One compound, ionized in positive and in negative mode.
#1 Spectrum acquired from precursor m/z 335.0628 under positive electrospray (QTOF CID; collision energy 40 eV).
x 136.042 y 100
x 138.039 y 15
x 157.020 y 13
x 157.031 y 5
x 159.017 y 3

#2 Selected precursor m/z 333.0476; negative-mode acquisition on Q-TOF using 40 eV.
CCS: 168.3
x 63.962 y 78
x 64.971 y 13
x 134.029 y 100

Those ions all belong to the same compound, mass 334.0555 from 335.0628 as [M+H]+; 334.0549 from 333.0476 as [M-H]-.
1. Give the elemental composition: C13H16ClFN2O3S
2. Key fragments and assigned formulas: from the [M+H]+ precursor, 136.042 C4H10NO2S+
3. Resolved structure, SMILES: O=C(NCCc1c(F)cccc1Cl)N1CCS(=O)(=O)CC1
